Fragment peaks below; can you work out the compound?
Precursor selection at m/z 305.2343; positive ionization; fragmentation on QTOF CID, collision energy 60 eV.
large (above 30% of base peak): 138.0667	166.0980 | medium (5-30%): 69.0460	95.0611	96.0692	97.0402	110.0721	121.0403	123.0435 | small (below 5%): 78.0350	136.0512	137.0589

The [M+H]+ assignment implies a neutral mass of 305.2343 - 1.0073 = 304.2270 Da.
Candidates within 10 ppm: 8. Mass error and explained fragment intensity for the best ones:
C14H29FN4O2 -1.4 ppm, 7%
C17H28N4O +2.3 ppm, 96%
C15H33N2O2P -3.1 ppm, 7%
C10H25FN10 +7.4 ppm, 19%
The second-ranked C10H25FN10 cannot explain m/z 121.0403, whereas C17H28N4O assigns it as C6H5N2O+.
Taking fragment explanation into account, C17H28N4O ranks highest (+2.3 ppm; RDBE 6).
Major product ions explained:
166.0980 C8H12N3O+, loss of C9H17N
138.0667 C6H8N3O+, loss of C11H21N
137.0589 C6H7N3O+, loss of C11H22N
121.0403 C6H5N2O+, loss of C11H24N2
110.0721 C5H8N3+, loss of C12H21NO
97.0402 C4H5N2O+, loss of C13H24N2
96.0692 C5H8N2+, loss of C12H21N2O
95.0611 C5H7N2+, loss of C12H22N2O
69.0460 C3H5N2+, loss of C14H24N2O
Assign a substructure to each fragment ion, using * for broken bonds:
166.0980 *C(=O)Nc1c(C)nn(CC)c1C
138.0667 *C(=O)Nc1c(C)nn(*)c1C
137.0589 *C(=O)Nc1c(C)nn(*)c1C
110.0721 *Nc1c(C)nn(*)c1C
Structure: CCn1nc(C)c(NC(=O)NC2CC2C2CCCCC2)c1C (C17H28N4O).
